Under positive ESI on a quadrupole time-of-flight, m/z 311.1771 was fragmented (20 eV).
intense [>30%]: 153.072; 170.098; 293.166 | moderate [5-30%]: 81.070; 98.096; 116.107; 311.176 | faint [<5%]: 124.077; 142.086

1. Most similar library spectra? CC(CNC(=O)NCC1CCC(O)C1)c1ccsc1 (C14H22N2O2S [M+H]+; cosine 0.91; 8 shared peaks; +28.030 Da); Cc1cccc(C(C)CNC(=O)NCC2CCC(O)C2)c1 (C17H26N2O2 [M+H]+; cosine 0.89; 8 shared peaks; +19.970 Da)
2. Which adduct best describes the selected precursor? [M+H]+
3. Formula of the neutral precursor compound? C16H23FN2O3
4. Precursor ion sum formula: C16H24FN2O3+
5. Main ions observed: 293.166 C16H22FN2O2+; 170.098 C9H13FNO+; 153.072 C9H10FO+; 116.107 C6H14NO+; 98.096 C6H12N+; 81.070 C6H9+
6. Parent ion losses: H2O (water) to 293.166
7. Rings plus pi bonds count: 6
8. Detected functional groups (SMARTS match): alcohol; methoxy; urea; benzene ring; aryl fluoride
9. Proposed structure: COc1cc(CCNC(=O)NCC2CCC(O)C2)ccc1F
